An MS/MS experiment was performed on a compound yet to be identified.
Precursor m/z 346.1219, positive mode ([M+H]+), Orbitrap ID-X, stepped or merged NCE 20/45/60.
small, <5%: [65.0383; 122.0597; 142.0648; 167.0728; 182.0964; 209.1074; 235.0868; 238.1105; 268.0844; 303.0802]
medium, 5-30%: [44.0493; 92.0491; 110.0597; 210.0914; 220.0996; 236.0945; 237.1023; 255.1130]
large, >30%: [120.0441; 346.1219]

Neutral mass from [M+H]+: 346.1219 - 1.0073 = 345.1146 Da.
37 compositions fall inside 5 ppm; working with C17H19N3O3S (-0.3 ppm; RDBE 10).
Fragment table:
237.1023 C15H13N2O+, loss of C2H7NO2S
236.0945 C15H12N2O+, loss of C2H8NO2S
122.0597 C7H8NO+, loss of C10H12N2O2S
120.0441 C7H6NO+, loss of C10H14N2O2S
92.0491 C6H6N+, loss of C11H14N2O3S
44.0493 C2H6N+, loss of C15H14N2O3S
Pretty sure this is C1CN(C(=O)c2ccc(C)nc2)c2cc(S(=O)(=O)N(C)C)ccc21 - formula checks out as C17H19N3O3S.
